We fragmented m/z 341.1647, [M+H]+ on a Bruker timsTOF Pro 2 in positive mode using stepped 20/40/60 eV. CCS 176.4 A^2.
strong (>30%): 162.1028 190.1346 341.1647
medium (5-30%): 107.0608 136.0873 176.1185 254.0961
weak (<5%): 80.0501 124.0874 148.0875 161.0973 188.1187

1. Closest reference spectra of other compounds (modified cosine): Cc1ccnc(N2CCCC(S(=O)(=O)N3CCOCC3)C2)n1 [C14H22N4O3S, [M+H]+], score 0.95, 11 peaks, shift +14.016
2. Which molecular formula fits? C15H24N4O3S
3. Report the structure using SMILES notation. Cc1cnc(N2CCCC(S(=O)(=O)N3CCOCC3)C2)nc1C
4. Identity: 4-{[1-(4,5-dimethylpyrimidin-2-yl)piperidin-3-yl]sulfonyl}morpholine
